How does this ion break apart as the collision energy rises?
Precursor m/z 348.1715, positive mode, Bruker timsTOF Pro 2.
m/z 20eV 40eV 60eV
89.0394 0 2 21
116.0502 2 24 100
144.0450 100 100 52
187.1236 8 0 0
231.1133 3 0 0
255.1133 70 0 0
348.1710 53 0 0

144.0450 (C9H6NO+) rules the low-energy spectrum, and 116.0502 (C8H6N+) rules the high-energy one.
Adduct: [M+H]+
Fragments: 255.1133 C15H15N2O2+, 144.0450 C9H6NO+, 116.0502 C8H6N+
Formula: C21H21N3O2
Smiles: O=C(Nc1ccccc1)C1CCCN(C(=O)c2cc3ccccn3c2)C1
